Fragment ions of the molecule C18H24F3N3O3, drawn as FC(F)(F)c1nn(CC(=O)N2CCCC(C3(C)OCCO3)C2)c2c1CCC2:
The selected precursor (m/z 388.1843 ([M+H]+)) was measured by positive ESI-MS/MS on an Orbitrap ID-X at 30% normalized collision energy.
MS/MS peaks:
ions <- data.frame(mz = c(344.1573, 326.1471, 272.1010, 260.0585, 234.0851, 214.0787, 189.0634, 168.1021, 155.1065, 150.0912, 129.0909, 122.0963, 111.0803, 110.0963, 93.0698, 85.0647),
  intensity = c(222, 1000, 49, 98, 125, 156, 661, 72, 359, 250, 78, 153, 622, 948, 201, 114),
  ion = c("C16H21F3N3O2+", "C16H19F3N3O+", "C12H13F3N3O+", NA, "C9H11F3N3O+", "C9H10F2N3O+", "C8H8F3N2+", "C9H14NO2+", "C9H15O2+", "C9H12NO+", "C7H13O2+", "C8H12N+", "C7H11O+", "C7H12N+", "C7H9+", "C5H9O+"))
